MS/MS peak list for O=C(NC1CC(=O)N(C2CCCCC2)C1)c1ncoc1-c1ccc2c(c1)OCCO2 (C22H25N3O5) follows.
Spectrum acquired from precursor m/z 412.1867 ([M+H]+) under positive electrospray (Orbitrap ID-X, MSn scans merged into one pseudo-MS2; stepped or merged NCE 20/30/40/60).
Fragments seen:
55.054 (36.9) 84.044 (73.8) 147.044 (31.2) 163.039 (20.2) 166.123 (100.0) 174.055 (35.7) 230.045 (21.8) 248.056 (50.5)
